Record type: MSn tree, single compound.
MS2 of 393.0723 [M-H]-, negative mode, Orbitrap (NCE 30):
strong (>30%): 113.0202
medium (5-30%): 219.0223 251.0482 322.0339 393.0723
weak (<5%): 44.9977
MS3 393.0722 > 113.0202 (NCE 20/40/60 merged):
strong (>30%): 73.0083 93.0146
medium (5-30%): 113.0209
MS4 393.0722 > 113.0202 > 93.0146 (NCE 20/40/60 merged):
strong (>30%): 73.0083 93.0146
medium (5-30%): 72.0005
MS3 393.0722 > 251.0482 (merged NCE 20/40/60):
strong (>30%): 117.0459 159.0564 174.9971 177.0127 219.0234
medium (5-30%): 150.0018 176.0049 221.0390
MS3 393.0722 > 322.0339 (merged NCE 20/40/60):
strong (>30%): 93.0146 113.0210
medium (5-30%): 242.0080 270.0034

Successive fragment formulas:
C18H15F2N2O4S- -(C12H12N2O4S)-> C6H3F2- -(FH)-> C6H2F-
Formula	C18H16F2N2O4S
Smiles	COC(=O)c1c(NC(=O)c2c(F)cccc2F)sc2c1CCN(C(C)=O)C2
